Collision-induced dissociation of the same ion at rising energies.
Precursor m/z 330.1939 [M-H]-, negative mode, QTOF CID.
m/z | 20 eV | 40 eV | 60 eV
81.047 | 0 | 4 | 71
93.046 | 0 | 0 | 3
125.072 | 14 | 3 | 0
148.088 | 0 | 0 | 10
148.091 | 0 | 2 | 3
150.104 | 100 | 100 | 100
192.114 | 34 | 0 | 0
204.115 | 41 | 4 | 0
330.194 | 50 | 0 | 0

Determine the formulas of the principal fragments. 204.115 C11H14N3O-; 192.114 C10H14N3O-; 150.104 C8H12N3-; 125.072 C6H9N2O-; 81.047 C4H5N2-
State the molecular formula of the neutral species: C17H25N5O2
What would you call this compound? 4-(3-propyl-1,2,4-oxadiazol-5-yl)-1-[3-(1H-pyrazol-5-yl)piperidin-1-yl]butan-1-one
Connectivity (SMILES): CCCc1noc(CCCC(=O)N2CCCC(c3ccn[nH]3)C2)n1
